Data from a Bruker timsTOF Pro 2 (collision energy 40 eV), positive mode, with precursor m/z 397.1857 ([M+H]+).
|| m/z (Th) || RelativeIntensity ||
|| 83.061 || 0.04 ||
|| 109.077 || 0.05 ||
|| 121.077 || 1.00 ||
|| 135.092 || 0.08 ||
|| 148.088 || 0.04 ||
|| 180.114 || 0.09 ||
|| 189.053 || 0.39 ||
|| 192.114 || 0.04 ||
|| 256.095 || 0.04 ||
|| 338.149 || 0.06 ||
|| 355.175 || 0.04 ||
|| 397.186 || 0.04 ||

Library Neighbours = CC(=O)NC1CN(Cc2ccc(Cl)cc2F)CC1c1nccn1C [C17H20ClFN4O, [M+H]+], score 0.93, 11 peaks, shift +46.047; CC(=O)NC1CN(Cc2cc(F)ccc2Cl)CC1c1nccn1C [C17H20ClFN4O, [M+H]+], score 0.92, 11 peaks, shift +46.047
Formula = C19H23F3N4O2
Fragments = 355.175 C17H22F3N4O+; 338.149 C17H19F3N3O+; 256.095 C13H13F3NO+; 189.053 C9H8F3O+; 135.092 C8H11N2+; 83.061 C4H7N2+
Smiles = CC(=O)NC1CN(Cc2cccc(OCC(F)(F)F)c2)CC1c1nccn1C
